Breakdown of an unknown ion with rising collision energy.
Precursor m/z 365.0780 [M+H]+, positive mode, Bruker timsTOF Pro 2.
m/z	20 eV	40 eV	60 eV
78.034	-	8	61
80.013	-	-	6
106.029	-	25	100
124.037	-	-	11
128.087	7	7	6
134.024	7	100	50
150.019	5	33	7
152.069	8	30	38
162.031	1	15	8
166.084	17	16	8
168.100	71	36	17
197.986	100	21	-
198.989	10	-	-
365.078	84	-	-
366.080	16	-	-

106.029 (C6H4NO+) becomes the base peak at high energy, while 197.986 (C7H4NO4S+) holds that role at low energy.
1. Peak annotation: 197.986 C7H4NO4S+; 168.100 C7H13F3N+; 166.084 C7H11F3N+; 152.069 C6H9F3N+; 124.037 C4H5F3N+; 106.029 C6H4NO+
2. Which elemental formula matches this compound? C14H15F3N2O4S
3. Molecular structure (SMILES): C1CCC(C(F)(F)F)C(C)N1S(=O)(=O)c1ccc2[nH]c(=O)oc2c1
